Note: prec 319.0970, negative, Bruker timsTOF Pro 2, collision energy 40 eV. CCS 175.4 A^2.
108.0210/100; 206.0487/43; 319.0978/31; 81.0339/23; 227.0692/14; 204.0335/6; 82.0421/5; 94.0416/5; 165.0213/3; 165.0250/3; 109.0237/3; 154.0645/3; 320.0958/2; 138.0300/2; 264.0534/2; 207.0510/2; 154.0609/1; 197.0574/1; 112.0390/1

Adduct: [M-H]-
Candidate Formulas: C8H16F4N6OS (+0.1 ppm), C15H17ClN4O2 (+0.9 ppm), C10H17ClF4N4O (+4.9 ppm), C13H13F5N4 (-5.5 ppm), C18H15F3O2 (+5.8 ppm); 72 CHNOPSFCl formulas within 10 ppm
Formula: C15H17ClN4O2
Precursor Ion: C15H16ClN4O2-
Smiles: C1CNCC(C(=O)Nc2ccnn2Cc2ccc(Cl)cc2)O1
